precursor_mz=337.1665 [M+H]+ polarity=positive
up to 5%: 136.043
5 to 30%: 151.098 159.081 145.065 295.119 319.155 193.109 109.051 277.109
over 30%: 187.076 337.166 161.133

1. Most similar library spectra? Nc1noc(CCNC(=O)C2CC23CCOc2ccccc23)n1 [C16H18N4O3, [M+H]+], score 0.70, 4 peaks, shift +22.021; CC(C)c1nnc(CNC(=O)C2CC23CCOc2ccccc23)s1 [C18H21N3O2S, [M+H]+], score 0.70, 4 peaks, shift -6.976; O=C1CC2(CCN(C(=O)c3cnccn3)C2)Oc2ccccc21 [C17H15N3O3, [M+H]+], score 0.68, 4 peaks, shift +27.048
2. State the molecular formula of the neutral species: C19H20N4O2
3. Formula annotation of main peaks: 319.155 C19H19N4O+; 295.119 C16H15N4O2+; 193.109 C9H13N4O+; 187.076 C12H11O2+; 159.081 C11H11O+; 151.098 C7H11N4+; 145.065 C10H9O+; 109.051 C4H5N4+
4. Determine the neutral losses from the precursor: H2O (water) to 319.155; C3H6 (propene) to 295.119
5. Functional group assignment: amide, nitrile, benzene ring, pyrazole
6. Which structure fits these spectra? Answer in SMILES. CC(C)n1cc(C#N)c(NC(=O)C2CC23CCOc2ccccc23)n1
7. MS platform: Bruker timsTOF Pro 2
8. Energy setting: 20 eV
9. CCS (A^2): 191.5
